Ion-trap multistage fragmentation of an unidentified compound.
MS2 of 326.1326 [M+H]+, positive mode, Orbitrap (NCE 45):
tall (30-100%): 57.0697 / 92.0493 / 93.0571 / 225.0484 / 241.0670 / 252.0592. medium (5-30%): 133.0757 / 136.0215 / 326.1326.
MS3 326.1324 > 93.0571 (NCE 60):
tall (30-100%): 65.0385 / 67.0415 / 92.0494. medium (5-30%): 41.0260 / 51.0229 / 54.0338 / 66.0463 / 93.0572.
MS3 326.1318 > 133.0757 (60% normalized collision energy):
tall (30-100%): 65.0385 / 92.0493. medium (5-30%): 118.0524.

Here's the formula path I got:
C18H20N3OS+ -(C12H13N2OS)-> C6H7N+
What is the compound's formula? C18H19N3OS
What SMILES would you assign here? c1ccnc(CN(C(=O)C(C)(C)C)c2nc3ccccc3s2)c1
